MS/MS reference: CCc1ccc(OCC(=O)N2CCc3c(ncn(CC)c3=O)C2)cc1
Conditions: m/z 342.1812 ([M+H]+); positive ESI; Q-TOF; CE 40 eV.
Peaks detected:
m/z,intensidad
178.0986,1.000
150.0686,0.288
192.1144,0.186
135.0816,0.163
151.0874,0.116
134.0483,0.110
105.0706,0.106
107.0573,0.098
163.0862,0.092
162.0798,0.090
180.1139,0.076
164.0837,0.074
107.0864,0.068
79.0547,0.057
123.0562,0.056
206.0931,0.051
91.0547,0.029
221.1169,0.024
92.0502,0.022
77.0392,0.021
CCS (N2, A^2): 191.6
